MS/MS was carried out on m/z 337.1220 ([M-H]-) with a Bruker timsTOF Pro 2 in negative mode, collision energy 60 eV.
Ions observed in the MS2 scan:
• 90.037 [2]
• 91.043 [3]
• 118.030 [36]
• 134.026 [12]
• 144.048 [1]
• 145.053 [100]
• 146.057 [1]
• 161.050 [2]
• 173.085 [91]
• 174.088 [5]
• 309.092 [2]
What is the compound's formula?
C16H22N2O4S
Resolved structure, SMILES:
O=C(Nc1ccc(S(=O)(=O)N2CCCC(O)C2)cc1)C1CCC1
